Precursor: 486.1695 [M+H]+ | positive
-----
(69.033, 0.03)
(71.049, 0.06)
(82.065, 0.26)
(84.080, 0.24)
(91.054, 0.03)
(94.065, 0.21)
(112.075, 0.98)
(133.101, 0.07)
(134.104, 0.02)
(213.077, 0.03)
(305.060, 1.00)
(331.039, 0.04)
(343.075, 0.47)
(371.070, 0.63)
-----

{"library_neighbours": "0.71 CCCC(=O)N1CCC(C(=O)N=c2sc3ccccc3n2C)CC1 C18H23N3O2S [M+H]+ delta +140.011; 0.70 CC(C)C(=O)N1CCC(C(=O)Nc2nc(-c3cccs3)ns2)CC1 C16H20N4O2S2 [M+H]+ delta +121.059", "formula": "C24H25ClFN5O3", "rdbe": "14", "class": "Benzodiazines", "name": "Afatinib", "smiles": "N(C(=O)C=CCN(C)C)c1cc2c(Nc3ccc(F)c(Cl)c3)ncnc2cc1OC1CCOC1", "instrument": "Orbitrap ID-X", "collision_energy": "NCE 45"}
